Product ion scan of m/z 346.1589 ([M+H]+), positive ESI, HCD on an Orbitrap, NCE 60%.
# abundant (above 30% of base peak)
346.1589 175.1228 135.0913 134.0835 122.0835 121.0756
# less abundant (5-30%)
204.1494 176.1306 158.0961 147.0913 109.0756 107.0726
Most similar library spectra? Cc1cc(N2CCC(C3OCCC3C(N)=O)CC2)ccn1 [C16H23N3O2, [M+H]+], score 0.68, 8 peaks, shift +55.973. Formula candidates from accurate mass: C26H19N (-0.4 ppm), C18H23N3O2S (+1.5 ppm), C15H21F2N3O4 (+4.7 ppm); 27 CHNOPSFCl formulas within 5 ppm. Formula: C18H23N3O2S. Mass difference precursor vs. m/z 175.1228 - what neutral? C7H9NO2S. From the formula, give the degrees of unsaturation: 9. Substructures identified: sulfonamide, benzene ring, pyridine, piperidine. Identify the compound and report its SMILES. Cc1cc(N2CCC(CNS(=O)(=O)c3ccccc3)CC2)ccn1.
